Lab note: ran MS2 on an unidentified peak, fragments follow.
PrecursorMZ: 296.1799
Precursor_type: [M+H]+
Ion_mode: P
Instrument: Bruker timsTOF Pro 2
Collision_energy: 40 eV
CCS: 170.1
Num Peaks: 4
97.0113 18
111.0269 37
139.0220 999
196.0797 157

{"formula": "C15H25N3OS", "smiles": "CCc1ccsc1C(=O)NCCCN1CCN(C)CC1"}
